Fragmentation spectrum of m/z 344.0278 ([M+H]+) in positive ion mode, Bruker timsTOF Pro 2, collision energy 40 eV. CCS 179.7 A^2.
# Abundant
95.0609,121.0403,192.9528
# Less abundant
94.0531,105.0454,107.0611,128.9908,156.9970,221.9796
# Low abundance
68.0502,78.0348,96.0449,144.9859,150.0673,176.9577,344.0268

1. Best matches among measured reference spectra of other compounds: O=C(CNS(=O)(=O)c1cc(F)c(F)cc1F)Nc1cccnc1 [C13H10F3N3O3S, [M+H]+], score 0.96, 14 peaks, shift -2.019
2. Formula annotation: C13H11ClFN3O3S
3. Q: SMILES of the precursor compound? O=C(CNS(=O)(=O)c1cc(Cl)ccc1F)Nc1cccnc1
4. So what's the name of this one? 2-(5-chloro-2-fluorobenzenesulfonamido)-N-(pyridin-3-yl)acetamide
